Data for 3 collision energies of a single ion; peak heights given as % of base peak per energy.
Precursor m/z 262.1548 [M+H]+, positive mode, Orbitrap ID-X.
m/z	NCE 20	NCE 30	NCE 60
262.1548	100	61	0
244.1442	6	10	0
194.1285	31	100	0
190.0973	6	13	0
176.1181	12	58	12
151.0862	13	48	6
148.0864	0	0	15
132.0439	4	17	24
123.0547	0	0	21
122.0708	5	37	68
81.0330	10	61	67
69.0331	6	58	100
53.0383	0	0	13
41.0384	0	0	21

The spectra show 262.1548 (C14H20N3O2+) as the strongest signal at low energy, with 69.0331 (C4H5O+) taking its place at high energy.
Question: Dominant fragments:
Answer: 194.1285 C10H16N3O+; 190.0973 C10H12N3O+; 176.1181 C10H14N3+; 151.0862 C8H11N2O+; 148.0864 C8H10N3+; 132.0439 C8H6NO+; 123.0547 C6H7N2O+; 122.0708 C6H8N3+
Question: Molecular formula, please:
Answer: C14H19N3O2
Question: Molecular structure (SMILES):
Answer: O=C(Nc1cccnc1N1CCC(O)CC1)C1CC1
